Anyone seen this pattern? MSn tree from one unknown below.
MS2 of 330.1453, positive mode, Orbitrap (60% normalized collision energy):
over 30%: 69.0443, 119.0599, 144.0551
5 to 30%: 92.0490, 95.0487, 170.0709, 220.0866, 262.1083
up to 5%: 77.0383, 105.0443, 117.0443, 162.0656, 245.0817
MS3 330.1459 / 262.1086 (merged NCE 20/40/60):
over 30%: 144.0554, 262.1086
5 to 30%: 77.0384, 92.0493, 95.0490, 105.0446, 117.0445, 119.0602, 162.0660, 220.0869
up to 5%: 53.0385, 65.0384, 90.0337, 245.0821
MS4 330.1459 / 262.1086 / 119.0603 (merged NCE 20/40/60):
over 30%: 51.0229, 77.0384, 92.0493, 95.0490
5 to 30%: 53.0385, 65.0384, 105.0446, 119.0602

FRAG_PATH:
C18H16N7+, minus C3H4N2 gives C15H12N5+
- Name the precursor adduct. [M+H]+
- Formula: C18H15N7
- Structure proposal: c1ccc(Nc2nc(Nc3ccccc3)nc(-n3cccn3)n2)cc1
- What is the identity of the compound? N~2~,N~4~-diphenyl-6-(1H-pyrazol-1-yl)-1,3,5-triazine-2,4-diamine
